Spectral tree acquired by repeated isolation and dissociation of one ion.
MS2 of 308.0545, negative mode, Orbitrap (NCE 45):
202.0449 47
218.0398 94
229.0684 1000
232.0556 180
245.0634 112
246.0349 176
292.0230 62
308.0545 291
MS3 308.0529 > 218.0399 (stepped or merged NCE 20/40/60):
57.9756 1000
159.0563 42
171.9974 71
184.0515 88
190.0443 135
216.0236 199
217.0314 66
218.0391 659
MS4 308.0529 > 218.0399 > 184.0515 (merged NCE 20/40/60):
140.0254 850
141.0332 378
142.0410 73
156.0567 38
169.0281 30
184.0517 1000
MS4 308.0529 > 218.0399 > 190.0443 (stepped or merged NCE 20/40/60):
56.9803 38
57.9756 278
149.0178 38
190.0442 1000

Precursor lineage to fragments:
C13H14N3O2S2- -(C3H6OS)-> C10H8N3OS- -(H2S)-> C10H6N3O-
C13H14N3O2S2- -(C3H6OS)-> C10H8N3OS- -(CO)-> C9H8N3S-
Q: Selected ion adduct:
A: [M-H]-
Q: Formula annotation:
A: C13H15N3O2S2
Q: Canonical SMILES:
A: CSc1ncc(C)c(Nc2ccc(S(C)(=O)=O)cc2)n1
